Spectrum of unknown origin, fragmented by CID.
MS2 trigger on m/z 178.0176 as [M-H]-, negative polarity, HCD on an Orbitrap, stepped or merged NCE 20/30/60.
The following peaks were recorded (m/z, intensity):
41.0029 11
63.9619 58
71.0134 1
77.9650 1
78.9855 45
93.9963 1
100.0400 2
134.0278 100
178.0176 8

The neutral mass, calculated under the [M-H]- assumption, is 178.0176 + 1.0073 = 179.0249 Da.
How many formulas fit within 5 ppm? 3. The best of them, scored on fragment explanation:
C8H6ClN3 -0.8 ppm, 0%
C5H9NO4S -2.0 ppm, 100%
C6H2FN5O +3.0 ppm, 5%
Since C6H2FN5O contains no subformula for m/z 134.0278, and C5H9NO4S yields C4H8NO2S-, the latter is preferred.
Taking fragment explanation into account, C5H9NO4S ranks highest (-2.0 ppm; RDBE 2).
Peak-by-peak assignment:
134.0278 C4H8NO2S-, loss of carbon dioxide (CO2)
78.9855 CH3O2S-, loss of C4H5NO2
63.9619 O2S-, loss of C5H8NO2
41.0029 C2HO-, loss of C3H7NO3S
Q: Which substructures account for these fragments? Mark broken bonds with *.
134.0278 *C1CN(S(C)(=O)=O)C1
78.9855 *S(C)(=O)=O
With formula C5H9NO4S, the structure that explains the spectrum is CS(=O)(=O)N1CC(C(=O)O)C1.
